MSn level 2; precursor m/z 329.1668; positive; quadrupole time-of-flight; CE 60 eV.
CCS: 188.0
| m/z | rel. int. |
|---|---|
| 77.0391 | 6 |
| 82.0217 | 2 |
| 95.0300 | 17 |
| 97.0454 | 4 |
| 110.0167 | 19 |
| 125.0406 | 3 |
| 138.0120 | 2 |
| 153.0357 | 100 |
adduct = [M+H]+
neutral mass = 328.1587
precursor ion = C19H22FN2O2+
fragments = 153.0357 C8H6FO2+, 125.0406 C7H6FO+, 110.0167 C6H3FO+, 97.0454 C6H6F+, 95.0300 C6H4F+, 77.0391 C6H5+
diagnostic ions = 77.0391 = phenyl
formula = C19H21FN2O2
rdbe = 10
groups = amide, methoxy, tertiary amine, benzene ring, pyrrolidine, aryl fluoride
smiles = COc1ccc(C(=O)Nc2ccc(CN3CCCC3)cc2)c(F)c1
